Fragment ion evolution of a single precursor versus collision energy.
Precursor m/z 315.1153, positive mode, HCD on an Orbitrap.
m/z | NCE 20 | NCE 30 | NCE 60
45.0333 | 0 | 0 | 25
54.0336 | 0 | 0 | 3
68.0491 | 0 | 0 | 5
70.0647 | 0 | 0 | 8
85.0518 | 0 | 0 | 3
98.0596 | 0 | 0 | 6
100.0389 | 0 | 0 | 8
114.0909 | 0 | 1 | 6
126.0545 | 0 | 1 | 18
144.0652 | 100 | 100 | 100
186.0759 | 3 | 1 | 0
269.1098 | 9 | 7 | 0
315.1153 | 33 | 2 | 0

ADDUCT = [M+H]+
FRAGMENTS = 144.0652 C6H10NO3+; 126.0545 C6H8NO2+; 45.0333 C2H5O+
FORMULA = C14H16F2N2O4
SMILES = O=C(CC(C(=O)O)N1CCOCC1)Nc1ccc(F)cc1F
NAME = 4-((2,4-difluorophenyl)amino)-2-morpholino-4-oxobutanoic acid
